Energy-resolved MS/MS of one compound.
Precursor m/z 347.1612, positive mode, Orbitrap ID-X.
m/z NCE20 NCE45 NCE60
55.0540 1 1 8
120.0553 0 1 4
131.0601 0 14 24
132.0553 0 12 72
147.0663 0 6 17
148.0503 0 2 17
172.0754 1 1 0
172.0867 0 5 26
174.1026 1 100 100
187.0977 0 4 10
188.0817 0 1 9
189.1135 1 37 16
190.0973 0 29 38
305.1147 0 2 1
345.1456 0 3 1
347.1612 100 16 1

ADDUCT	[M+H]+
FRAGMENTS	189.1135 C10H13N4+, 148.0503 C7H6N3O+, 147.0663 C7H7N4+, 132.0553 C7H6N3+, 131.0601 C8H7N2+
FORMULA	C19H18N6O
SMILES	c1cnc2[nH]cc(Cc3nc(-c4ccnc(N5CCCC5)c4)no3)c2c1
